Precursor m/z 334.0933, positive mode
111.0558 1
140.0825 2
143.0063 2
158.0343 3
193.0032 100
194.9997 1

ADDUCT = [M+H]+
FORMULA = C14H15ClF3N3O
FRAGMENTS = 193.0032 C8H5ClF3+
SMILES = O=C1NCC2CN(Cc3ccc(Cl)c(C(F)(F)F)c3)CCN12
INSTRUMENT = Bruker timsTOF Pro 2
COLLISION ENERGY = 40 eV
CCS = 176.4
